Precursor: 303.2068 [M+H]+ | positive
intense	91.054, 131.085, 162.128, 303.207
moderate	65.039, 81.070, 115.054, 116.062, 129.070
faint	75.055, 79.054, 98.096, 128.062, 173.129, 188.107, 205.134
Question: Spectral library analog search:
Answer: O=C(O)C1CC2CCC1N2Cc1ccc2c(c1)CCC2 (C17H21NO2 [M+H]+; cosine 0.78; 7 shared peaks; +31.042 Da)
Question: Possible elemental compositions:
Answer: C18H26N2O2 (+0.3 ppm), C8H24F2N8O2 (+1.6 ppm), C11H26N8S (-2.0 ppm), C15H27FN2O3 (-3.5 ppm), C13H26F4N2O (+4.6 ppm); 6 CHNOPSFCl formulas within 5 ppm
Question: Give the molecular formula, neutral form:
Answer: C18H26N2O2
Question: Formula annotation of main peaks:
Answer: 162.128 C11H16N+, 131.085 C10H11+, 91.054 C7H7+, 81.070 C6H9+, 65.039 C5H5+
Question: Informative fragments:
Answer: 91.054 = benzyl/tropylium
Question: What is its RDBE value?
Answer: 7
Question: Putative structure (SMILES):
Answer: CN(C(=O)NC1CCC(O)CC1)C1CCc2ccccc2C1
Question: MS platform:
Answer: Orbitrap ID-X, MSn scans merged into one pseudo-MS2
Question: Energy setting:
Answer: NCE 20/30/40/60 merged
